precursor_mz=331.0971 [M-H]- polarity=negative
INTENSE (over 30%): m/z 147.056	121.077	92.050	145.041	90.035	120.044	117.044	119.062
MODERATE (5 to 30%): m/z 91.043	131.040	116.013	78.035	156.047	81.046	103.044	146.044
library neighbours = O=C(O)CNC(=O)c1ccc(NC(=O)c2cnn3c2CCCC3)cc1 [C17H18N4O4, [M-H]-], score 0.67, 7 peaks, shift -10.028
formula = C16H17ClN4O2
fragments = 147.056 C8H7N2O-; 121.077 C7H9N2-; 92.050 C6H6N-
smiles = CNC(=O)c1cc(NC(=O)c2cnn(CC3CC3)c2)ccc1Cl
instrument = Bruker timsTOF Pro 2
collision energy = 60 eV
ccs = 189.8
